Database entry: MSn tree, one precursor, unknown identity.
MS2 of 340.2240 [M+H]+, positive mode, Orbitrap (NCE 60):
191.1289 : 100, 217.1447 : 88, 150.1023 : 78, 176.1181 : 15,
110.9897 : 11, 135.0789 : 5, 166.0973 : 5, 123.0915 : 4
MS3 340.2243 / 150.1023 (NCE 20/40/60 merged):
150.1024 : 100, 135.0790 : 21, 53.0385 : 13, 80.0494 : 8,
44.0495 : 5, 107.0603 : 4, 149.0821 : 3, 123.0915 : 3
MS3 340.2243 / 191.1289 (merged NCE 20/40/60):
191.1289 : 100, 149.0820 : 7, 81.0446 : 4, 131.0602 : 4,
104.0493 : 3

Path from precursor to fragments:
C18H26N7+, minus C10H14N4 gives C8H12N3+
C18H26N7+, minus C8H11N3 gives C10H15N4+
1. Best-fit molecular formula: C18H25N7
2. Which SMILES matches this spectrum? n1cnc(CC)cc1N1CCN(c2nccc(N3CCCC3)n2)CC1
